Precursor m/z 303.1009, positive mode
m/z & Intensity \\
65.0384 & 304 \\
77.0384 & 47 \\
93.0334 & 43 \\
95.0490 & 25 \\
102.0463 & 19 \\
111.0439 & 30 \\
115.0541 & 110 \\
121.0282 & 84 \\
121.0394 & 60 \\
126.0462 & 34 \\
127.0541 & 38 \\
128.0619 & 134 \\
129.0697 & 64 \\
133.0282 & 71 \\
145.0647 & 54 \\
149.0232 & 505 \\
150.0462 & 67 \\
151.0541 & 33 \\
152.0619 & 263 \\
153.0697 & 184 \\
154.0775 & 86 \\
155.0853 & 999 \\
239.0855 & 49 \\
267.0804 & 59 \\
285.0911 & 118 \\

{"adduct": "[M+H]+", "candidate_formulas": "C14H15N4O2P (+1.2 ppm), C10H20FO7P (+1.8 ppm), C20H14O3 (-2.2 ppm); 27 CHNOPSFCl formulas within 5 ppm", "formula": "C20H14O3", "fragments": "155.0853 C12H11+, 152.0619 C12H8+, 149.0232 C8H5O3+", "rdbe": "14", "smiles": "O=C(O)c1ccccc1C(=O)c1ccc2c3c(cccc13)CC2", "instrument": "Orbitrap ID-X, MSn scans merged into one pseudo-MS2", "collision_energy": "merged NCE 15/20/40/60"}
